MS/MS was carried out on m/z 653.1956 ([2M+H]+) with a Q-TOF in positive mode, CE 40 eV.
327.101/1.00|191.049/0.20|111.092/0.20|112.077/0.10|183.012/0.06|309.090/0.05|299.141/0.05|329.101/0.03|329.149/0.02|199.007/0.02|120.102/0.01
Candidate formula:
C14H18N2O5S
Main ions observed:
327.101 C14H19N2O5S+; 191.049 C6H11N2O3S+; 183.012 C8H7O3S+; 112.077 C6H10NO+; 111.092 C6H11N2+
Suggested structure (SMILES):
O=C1CCCN1CCNS(=O)(=O)c1ccc2c(c1)OCCO2
What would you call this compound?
N-[2-(2-oxopyrrolidin-1-yl)ethyl]-2,3-dihydro-1,4-benzodioxine-6-sulfonamide
